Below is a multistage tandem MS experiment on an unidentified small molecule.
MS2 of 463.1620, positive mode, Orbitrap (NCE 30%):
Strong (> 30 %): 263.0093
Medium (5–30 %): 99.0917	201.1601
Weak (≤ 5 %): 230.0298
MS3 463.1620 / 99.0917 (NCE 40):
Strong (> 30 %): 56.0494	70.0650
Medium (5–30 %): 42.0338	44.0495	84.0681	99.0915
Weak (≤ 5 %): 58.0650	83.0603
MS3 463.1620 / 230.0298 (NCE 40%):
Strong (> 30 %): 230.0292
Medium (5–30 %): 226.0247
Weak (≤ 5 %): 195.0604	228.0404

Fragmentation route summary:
C24H29ClFN2O2S+, minus C19H18ClFO2S gives C5H11N2+
C24H29ClFN2O2S+, minus C10H21N2O2S gives C14H8ClF+
Which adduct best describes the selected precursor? [M+H]+
Formula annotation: C24H28ClFN2O2S
Common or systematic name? 1-(2-Chloro-7-fluoro-10,11-dihydrodibenzo(b,f)thiepin-10-yl)-4-(2-(1,3-dioxan-2-yl)ethyl)piperazine
Resolved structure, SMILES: c1cc2c(cc1Cl)CC(N1CCN(CCC3OCCCO3)CC1)c1ccc(F)cc1S2
